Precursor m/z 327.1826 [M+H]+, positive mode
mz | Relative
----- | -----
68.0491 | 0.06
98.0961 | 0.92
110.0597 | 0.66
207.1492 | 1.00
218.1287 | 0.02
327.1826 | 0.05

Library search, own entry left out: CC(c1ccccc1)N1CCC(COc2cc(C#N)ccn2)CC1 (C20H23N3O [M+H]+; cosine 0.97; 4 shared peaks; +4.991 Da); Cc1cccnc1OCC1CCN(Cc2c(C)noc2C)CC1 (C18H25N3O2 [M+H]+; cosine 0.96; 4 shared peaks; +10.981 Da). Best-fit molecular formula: C18H22N4O2. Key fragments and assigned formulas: 207.1492 C12H19N2O+; 110.0597 C6H8NO+; 98.0961 C6H12N+; 68.0491 C4H6N+. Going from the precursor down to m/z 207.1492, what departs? C6H4N2O. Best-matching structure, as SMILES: Cc1noc(C)c1CN1CCC(COc2cc(C#N)ccn2)CC1. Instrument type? Orbitrap ID-X. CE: NCE 20.
